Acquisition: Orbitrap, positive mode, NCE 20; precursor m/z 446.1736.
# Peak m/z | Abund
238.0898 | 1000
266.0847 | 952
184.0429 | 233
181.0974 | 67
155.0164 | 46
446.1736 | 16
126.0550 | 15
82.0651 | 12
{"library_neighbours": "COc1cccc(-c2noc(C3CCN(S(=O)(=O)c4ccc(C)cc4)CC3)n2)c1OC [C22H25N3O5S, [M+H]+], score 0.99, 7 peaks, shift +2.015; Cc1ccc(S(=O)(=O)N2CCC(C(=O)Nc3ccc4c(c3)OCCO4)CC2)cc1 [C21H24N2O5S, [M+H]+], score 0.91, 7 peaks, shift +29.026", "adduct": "[M+H]+", "neutral_mass": "445.1671", "formula": "C22H27N3O5S", "fragments": "266.0847 C13H16NO3S+; 238.0898 C12H16NO2S+; 184.0429 C8H10NO2S+; 181.0974 C9H13N2O2+; 155.0164 C7H7O2S+", "smiles": "c1cc(NC(=O)C2CCN(S(=O)(=O)c3ccc(C)cc3)CC2)ccc1NC(=O)OCC"}
